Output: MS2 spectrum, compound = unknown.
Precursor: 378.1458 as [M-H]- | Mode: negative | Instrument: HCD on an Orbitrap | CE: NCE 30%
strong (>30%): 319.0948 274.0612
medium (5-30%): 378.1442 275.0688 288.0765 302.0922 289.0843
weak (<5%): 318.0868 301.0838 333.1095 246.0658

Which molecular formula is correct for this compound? C21H21N3O4
Structural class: Diazanaphthalenes / Benzodiazines
Structure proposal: C#Cc1cccc(Nc2ncnc3cc(OCCOC)c(OCCO)cc23)c1
